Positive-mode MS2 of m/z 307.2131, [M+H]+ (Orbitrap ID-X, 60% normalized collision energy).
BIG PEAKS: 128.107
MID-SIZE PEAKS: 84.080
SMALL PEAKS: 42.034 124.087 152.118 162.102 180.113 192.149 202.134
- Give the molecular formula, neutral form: C16H26N4O2
- Elemental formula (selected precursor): C16H27N4O2+
- Molecular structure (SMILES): CC(C)(C(=O)Nc1cc(C2CCCC2)[nH]n1)N1CCOCC1
